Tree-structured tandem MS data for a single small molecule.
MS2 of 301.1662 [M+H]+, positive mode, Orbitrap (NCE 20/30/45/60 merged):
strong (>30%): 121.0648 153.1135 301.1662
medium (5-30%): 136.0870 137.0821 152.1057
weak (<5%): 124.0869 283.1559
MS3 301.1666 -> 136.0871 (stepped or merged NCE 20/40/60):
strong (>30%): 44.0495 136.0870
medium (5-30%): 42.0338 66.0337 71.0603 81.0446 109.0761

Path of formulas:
C16H21N4O2+ -(C9H11NO2)-> C7H10N3+
FORMULA: C16H20N4O2
SMILES: C(C(=O)NCc1ccnc(N(C)C)n1)c1ccc(OC)cc1
